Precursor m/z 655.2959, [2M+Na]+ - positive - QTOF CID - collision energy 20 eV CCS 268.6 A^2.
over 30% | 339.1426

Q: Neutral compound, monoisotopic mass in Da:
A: 316.1535
Q: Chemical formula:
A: C16H20N4O3
Q: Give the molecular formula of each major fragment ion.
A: 339.1426 C16H20N4NaO3+
Q: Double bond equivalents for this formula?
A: 9
